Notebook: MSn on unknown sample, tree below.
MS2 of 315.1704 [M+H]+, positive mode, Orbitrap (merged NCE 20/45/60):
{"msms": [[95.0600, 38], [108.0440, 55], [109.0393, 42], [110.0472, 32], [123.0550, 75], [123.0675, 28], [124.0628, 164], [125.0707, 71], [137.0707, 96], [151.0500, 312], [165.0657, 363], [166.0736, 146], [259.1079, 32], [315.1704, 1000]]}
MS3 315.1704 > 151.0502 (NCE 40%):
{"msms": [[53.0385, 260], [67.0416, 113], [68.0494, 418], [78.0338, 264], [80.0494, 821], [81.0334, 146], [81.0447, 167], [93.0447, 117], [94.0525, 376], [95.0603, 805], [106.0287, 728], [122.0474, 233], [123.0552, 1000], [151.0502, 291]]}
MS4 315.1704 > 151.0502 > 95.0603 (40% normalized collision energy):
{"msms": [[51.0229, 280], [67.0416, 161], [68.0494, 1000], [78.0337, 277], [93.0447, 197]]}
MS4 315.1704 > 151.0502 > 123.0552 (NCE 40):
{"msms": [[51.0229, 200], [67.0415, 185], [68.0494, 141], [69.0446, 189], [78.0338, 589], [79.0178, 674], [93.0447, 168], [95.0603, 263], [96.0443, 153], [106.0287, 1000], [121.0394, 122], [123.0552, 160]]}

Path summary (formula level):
C18H23N2O3+ -(C11H16O)-> C7H7N2O2+ -(C2O2)-> C5H7N2+
C18H23N2O3+ -(C11H16O)-> C7H7N2O2+ -(CO)-> C6H7N2O+
{"formula": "C18H22N2O3", "smiles": "COc1ccc(NC(=O)COc2ccc(C(C)(C)C)cc2)cn1"}
